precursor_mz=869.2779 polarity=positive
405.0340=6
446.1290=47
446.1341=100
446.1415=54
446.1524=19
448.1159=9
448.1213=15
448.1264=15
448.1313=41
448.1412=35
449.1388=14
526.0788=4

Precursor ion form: [2M+Na]+
Neutral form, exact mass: 423.1462
What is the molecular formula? C22H22ClN5O2
Which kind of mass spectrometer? Bruker timsTOF Pro 2
Which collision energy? 40 eV
Collision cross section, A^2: 272.9
